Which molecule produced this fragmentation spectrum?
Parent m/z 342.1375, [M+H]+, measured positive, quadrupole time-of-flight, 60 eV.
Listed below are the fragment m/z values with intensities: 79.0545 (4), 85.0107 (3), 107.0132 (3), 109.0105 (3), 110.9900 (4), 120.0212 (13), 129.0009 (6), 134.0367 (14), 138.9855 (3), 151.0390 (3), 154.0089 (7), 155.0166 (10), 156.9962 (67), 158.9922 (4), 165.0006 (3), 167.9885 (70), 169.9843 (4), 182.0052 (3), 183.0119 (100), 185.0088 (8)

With [M+H]+ as the ion type, we get M = 342.1375 - 1.0073 = 341.1302.
Got 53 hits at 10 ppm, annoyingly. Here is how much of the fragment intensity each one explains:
C15H21FN3O3P -0.7 ppm, 90%
C16H23NO5S +1.6 ppm, 94%
C12H17ClFN9 +6.7 ppm, 86%
Most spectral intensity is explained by C16H23NO5S; it sits at +1.6 ppm with RDBE 6.
The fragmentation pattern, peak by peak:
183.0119 C8H7O3S+, loss of C8H17NO2
156.9962 C6H5O3S+, loss of C10H19NO2
155.0166 C7H7O2S+, loss of C9H17NO3
154.0089 C7H6O2S+, loss of C9H18NO3
134.0367 C8H6O2+, loss of C8H18NO3S
129.0009 C5H5O2S+, loss of C11H19NO3
120.0212 C7H4O2+, loss of C9H20NO3S
This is 3-(2,3-dihydro-1,4-benzodioxine-6-sulfonyl)-N-(2-methylbutan-2-yl)propanamide (C16H23NO5S): c12ccc(S(=O)(=O)CCC(=O)NC(C)(C)CC)cc1OCCO2
